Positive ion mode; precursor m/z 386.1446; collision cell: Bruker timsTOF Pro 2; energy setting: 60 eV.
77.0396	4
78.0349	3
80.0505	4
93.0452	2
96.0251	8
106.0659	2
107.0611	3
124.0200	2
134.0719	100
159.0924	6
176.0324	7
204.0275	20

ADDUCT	[M+H]+
NEUTRAL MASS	385.1362
CANDIDATE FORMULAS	C11H24N5O8P (+2.8 ppm), C16H18F3N5O3 (+3.0 ppm), C16H24N3O6P (-7.7 ppm); 106 CHNOPSFCl formulas within 10 ppm
FORMULA	C16H18F3N5O3
FRAGMENTS	204.0275 C8H5F3NO2+; 176.0324 C7H5F3NO+
GROUPS	amide; methoxy; pyridine; trifluoromethyl
SMILES	c12nc(COC)nn1CC(NC(=O)c1cccnc1OCC(F)(F)F)CC2
